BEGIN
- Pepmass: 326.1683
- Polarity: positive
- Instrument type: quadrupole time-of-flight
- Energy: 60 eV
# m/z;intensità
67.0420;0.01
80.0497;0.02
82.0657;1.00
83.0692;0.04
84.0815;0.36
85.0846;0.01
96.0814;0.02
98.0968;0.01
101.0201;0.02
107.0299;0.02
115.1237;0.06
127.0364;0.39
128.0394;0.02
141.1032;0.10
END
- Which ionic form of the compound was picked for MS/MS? [M+H]+
- Deduce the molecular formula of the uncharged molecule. C16H21F2N3O2
- Precursor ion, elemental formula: C16H22F2N3O2+
- Major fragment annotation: 141.1032 C7H13N2O+, 127.0364 C7H5F2+, 115.1237 C6H15N2+, 84.0815 C5H10N+, 82.0657 C5H8N+
- Please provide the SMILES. CC(=O)N1CCC(CN(C)C(=O)NCc2cc(F)ccc2F)C1
